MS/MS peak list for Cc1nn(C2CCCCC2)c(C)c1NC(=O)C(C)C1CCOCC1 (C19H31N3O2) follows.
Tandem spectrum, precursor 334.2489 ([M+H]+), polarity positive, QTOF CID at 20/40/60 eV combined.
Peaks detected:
83.0496;16[C5H7O+] 83.0859;3[C6H11+] 95.0608;13[C5H7N2+] 95.0860;5[C7H11+] 97.0652;8[C6H9O+]
110.0718;12[C5H8N3+] 112.0874;53[C5H10N3+] 138.0667;4[C6H8N3O+] 141.0918;4[C8H13O2+] 252.1710;23[C13H22N3O2+]
334.2498;100[C19H32N3O2+]
CCS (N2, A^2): 192.2
